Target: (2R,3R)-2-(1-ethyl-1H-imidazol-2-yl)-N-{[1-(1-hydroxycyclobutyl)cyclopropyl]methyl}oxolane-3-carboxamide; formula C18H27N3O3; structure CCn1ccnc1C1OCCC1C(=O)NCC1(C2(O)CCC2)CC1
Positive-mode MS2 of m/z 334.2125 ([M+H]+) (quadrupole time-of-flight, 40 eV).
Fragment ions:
Ion at 79.0546, int. 5 C6H7+; Ion at 91.0545, int. 4 C7H7+; Ion at 97.0287, int. 6 C5H5O2+; Ion at 97.0764, int. 5 C5H9N2+; Ion at 107.0859, int. 5 C8H11+; Ion at 121.0766, int. 8 C7H9N2+; Ion at 125.0716, int. 11 C6H9N2O+; Ion at 136.1002, int. 6 C8H12N2+; Ion at 137.1081, int. 19 C8H13N2+; Ion at 149.1081, int. 21 C9H13N2+
Ion at 163.0871, int. 5 C9H11N2O+; Ion at 167.1185, int. 100 C9H15N2O+; Ion at 175.0872, int. 6 C10H11N2O+; Ion at 193.0982, int. 72 C10H13N2O2+
CCS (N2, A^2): 183.6
